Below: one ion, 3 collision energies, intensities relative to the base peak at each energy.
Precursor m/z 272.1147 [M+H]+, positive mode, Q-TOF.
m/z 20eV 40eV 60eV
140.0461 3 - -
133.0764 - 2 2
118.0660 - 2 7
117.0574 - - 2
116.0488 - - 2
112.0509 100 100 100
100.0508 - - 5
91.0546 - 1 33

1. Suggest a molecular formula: C13H13N5O2
2. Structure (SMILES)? Cc1ccc(-c2noc(Cn3ncn(C)c3=O)n2)cc1
